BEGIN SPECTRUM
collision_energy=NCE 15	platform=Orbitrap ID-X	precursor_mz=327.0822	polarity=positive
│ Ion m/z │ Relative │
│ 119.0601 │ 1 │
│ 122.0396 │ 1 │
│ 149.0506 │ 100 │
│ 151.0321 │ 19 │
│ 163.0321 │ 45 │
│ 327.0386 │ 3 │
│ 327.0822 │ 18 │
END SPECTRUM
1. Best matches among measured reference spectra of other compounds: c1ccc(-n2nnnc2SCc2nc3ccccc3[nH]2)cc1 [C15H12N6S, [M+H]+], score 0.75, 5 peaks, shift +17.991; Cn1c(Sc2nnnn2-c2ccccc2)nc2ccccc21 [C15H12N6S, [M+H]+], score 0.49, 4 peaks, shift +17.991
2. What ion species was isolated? [M+H]+
3. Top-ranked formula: C15H11FN6S
4. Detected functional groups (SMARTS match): thioether, benzene ring, imidazole, aryl fluoride
5. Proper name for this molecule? 1H-benzimidazol-2-yl [1-(4-fluorophenyl)-1H-tetraazol-5-yl]methyl sulfide
6. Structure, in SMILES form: Fc1ccc(-n2nnnc2CSc2nc3ccccc3[nH]2)cc1
